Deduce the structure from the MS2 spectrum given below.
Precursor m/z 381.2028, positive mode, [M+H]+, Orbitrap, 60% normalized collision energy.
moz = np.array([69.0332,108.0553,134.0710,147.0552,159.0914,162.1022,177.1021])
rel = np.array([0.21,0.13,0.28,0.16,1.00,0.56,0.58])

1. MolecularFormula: C20H24N6O2
2. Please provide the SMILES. O=C(Nc1ccccc1N1CCCC1=O)NC1CCCN(c2ncccn2)C1
